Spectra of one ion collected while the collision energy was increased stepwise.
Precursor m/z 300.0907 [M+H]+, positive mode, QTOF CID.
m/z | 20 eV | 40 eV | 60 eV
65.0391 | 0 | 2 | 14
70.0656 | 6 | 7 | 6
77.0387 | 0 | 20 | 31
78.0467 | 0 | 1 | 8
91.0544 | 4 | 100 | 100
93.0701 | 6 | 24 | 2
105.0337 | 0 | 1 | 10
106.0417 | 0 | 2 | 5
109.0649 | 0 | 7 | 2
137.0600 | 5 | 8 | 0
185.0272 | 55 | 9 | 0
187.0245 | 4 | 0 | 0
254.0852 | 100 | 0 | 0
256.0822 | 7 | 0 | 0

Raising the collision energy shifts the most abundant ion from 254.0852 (C12H16NO3S+) to 91.0544 (C7H7+).
{"formula": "C13H17NO5S", "smiles": "COc1ccc(C)cc1S(=O)(=O)N1CCCC1C(=O)O"}
